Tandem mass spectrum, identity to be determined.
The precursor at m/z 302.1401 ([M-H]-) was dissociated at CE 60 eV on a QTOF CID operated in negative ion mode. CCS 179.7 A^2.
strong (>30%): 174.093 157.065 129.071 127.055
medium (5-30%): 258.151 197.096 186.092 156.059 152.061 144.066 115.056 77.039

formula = C17H21NO4
smiles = COC1(C(=O)O)CCN(C(=O)C2CCc3ccccc3C2)C1
